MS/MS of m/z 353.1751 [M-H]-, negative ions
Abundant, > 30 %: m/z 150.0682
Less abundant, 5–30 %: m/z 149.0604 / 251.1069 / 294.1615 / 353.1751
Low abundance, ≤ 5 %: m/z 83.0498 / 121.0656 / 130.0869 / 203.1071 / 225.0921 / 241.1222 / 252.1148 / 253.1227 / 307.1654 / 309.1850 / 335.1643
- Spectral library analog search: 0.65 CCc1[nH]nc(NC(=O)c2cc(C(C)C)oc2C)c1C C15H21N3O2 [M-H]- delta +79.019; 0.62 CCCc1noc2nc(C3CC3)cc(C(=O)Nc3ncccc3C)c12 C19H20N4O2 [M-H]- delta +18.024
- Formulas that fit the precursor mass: C22H26O4 (-2.1 ppm), C13H28FN4O4P (-2.4 ppm), C15H32ClN2O3P (-4.3 ppm), C17H29F3O2S (-4.7 ppm); 26 CHNOPSFCl formulas within 5 ppm
- Give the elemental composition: C22H26O4
- Which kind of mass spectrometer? Orbitrap ID-X, MSn scans merged into one pseudo-MS2
- Which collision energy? stepped or merged NCE 20/30/40/60
